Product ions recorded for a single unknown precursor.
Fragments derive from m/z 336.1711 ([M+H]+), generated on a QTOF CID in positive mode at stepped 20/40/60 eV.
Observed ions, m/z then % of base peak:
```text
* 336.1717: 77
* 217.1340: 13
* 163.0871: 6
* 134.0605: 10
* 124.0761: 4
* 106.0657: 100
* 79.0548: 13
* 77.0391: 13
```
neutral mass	335.1634
fragments	217.1340 C13H17N2O+; 106.0657 C7H8N+; 79.0548 C6H7+
formula	C20H21N3O2
smiles	CCc1ccnc(C(=O)N2CCC(Oc3cccc(C#N)c3)CC2)c1
